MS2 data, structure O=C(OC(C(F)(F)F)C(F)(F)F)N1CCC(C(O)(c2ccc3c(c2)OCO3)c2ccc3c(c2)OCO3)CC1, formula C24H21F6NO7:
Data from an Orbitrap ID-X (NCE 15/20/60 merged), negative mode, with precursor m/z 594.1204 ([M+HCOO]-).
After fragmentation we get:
44.9978 | 95 <CHO2->; 68.9953 | 58 <CF3->; 166.9931 | 100 <C3HF6O->.
